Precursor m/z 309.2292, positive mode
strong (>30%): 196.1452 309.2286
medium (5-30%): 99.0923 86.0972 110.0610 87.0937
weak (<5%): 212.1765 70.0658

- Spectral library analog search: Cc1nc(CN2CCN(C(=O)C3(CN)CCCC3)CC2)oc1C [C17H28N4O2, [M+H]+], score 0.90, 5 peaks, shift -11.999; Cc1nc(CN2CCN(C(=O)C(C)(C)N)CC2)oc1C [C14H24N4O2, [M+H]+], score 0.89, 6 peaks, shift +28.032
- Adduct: [M+H]+
- Which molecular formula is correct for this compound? C16H28N4O2
- SMILES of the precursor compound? Cc1nc(CN2CCN(C(=O)C(N)C(C)(C)C)CC2)oc1C
- MS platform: Bruker timsTOF Pro 2
- CE: stepped 20/40/60 eV
- Collision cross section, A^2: 171.8
